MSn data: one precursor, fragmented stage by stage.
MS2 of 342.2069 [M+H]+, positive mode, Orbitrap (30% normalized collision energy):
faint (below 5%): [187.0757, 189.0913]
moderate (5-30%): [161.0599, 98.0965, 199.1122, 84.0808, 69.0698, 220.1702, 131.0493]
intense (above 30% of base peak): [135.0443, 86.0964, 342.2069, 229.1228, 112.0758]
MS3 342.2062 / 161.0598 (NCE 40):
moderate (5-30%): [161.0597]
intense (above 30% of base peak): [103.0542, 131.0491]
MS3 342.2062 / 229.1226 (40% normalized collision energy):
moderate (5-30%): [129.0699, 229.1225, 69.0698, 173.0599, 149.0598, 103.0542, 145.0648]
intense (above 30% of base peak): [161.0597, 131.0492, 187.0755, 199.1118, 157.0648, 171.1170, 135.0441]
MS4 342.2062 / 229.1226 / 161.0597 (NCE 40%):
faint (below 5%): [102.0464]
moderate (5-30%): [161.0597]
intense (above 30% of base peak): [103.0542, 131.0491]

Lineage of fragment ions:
C21H28NO3+, minus C11H19NO gives C10H9O2+
C21H28NO3+, minus C6H11NO gives C15H17O2+, minus C5H8 gives C10H9O2+
{"formula": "C21H27NO3", "class": "Organoheterocyclic compounds > Benzodioxoles", "name": "Pipernonaline", "smiles": "O1COc2cc(C=CCCCCC=CC(=O)N3CCCCC3)ccc21", "reported_from": "Piper longum, Piper retrofractum and 2 more"}
